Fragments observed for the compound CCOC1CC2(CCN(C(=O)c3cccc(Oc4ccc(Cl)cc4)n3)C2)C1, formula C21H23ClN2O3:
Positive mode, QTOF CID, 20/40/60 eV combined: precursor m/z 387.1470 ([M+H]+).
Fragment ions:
INTENSE [30-100%]: 204.021; 387.148
MODERATE [5-30%]: 341.105; 93.070; 232.016; 176.027; 111.000; 261.043; 91.055; 141.058; 222.032; 77.039
